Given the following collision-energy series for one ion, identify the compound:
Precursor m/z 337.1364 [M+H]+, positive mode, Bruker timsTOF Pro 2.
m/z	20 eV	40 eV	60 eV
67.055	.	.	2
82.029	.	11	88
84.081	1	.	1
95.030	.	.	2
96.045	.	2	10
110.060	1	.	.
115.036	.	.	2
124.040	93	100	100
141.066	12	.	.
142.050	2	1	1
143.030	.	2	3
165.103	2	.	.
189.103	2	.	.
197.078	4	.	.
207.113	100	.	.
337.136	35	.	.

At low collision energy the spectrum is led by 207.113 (C11H15N2O2+); at high energy, 124.040 (C6H6NO2+) takes over.
Annotate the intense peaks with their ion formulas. 207.113 C11H15N2O2+, 124.040 C6H6NO2+, 82.029 C4H4NO+. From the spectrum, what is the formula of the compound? C17H18F2N2O3. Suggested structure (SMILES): Cc1nc(C(=O)NC2CCCC2Oc2cc(F)cc(F)c2)c(C)o1.
